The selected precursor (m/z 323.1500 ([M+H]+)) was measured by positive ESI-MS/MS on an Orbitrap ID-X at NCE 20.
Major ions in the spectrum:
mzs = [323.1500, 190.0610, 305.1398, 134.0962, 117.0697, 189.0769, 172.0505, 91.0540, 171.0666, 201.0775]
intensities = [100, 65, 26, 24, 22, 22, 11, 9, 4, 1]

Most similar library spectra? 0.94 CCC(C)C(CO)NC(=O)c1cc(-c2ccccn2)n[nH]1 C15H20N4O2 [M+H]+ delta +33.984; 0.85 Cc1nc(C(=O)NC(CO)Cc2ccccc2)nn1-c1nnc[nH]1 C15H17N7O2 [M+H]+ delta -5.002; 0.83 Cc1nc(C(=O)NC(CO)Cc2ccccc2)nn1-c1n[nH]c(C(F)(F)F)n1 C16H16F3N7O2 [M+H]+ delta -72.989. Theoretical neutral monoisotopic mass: 322.1430. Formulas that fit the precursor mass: C18H26OS2 (+0.7 ppm), C18H18N4O2 (-0.8 ppm), C10H22N6O4S (+1.2 ppm), C11H18N10S (-2.9 ppm); 20 CHNOPSFCl formulas within 5 ppm. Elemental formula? C18H18N4O2. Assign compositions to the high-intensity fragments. 305.1398 C18H17N4O+, 189.0769 C9H9N4O+, 172.0505 C9H6N3O+, 171.0666 C9H7N4+, 134.0962 C9H12N+, 117.0697 C9H9+, 91.0540 C7H7+. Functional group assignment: amide; alcohol; benzene ring; pyridine; pyrazole. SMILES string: O=C(NC(CO)Cc1ccccc1)c1cc(-c2ccccn2)n[nH]1.
